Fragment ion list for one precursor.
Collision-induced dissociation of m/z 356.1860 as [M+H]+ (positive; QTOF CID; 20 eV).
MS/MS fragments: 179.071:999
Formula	C21H25NO4
Smiles	c1ccccc1C1OCCC1CNCc1cc(OC)c2c(c1)OCCO2
